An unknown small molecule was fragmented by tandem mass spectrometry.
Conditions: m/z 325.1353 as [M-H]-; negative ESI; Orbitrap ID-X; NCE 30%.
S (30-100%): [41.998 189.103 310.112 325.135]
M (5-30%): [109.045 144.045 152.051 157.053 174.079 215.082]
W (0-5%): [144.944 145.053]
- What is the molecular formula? C19H19FN2O2
- Candidate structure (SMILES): COc1ccc2[nH]cc(CCNC(=O)Cc3ccc(F)cc3)c2c1
